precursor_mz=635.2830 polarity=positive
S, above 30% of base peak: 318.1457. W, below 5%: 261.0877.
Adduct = [2M+H]+
Formula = C16H19N3O4
Fragments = 318.1457 C16H20N3O4+
Instrument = Bruker timsTOF Pro 2
Collision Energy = 20 eV
Ccs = 239.9
